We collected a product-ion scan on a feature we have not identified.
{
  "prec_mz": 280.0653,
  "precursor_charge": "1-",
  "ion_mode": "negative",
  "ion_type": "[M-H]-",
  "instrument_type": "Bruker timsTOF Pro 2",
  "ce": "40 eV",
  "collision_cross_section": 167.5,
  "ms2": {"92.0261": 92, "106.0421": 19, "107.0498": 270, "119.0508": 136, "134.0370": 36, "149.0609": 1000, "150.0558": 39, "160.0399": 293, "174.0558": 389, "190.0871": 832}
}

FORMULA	C13H15NO4S
SMILES	c1c(OC)cccc1C(=O)NC1(C(=O)O)CCSC1
NAME	3-(3-methoxybenzamido)thiolane-3-carboxylic acid
